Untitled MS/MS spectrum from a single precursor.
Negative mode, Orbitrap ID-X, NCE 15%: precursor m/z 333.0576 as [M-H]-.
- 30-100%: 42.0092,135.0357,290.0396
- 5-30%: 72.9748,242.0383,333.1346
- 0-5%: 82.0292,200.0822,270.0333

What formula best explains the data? C13H11FN6O2S. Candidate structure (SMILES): c1(F)ccccc1-n1nnnc1SCC(=O)Nc1cc(C)on1.
